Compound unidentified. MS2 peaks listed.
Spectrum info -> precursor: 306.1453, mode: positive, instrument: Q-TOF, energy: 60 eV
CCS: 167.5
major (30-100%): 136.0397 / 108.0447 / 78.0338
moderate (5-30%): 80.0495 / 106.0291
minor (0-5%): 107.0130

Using [M+H]+, the arithmetic 306.1453 - 1.0073 gives 305.1380 Da for M.
Candidates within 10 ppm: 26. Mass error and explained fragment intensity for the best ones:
C15H19N3O4 +1.5 ppm, 100%
C9H20N7O3P +4.9 ppm, 100%
C15H20ClN5 -8.8 ppm, 100%
Spectrum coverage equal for C15H19N3O4 and C15H20ClN5. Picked C15H19N3O4, +1.5 ppm, RDBE 8.
Fragment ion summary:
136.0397 C7H6NO2+, loss of C8H14N2O2
108.0447 C6H6NO+, loss of C9H14N2O3
106.0291 C6H4NO+, loss of C9H16N2O3
80.0495 C5H6N+, loss of C10H14N2O4
78.0338 C5H4N+, loss of C10H16N2O4
Fragment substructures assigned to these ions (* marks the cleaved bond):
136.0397 *C(=O)c1cccn(C)c1=O
108.0447 *c1cccn(C)c1=O
106.0291 *c1cccn(C)c1=O
Final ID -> CCCN(C(=O)c1cccn(C)c1=O)C1CC(=O)N(C)C1=O | C15H19N3O4
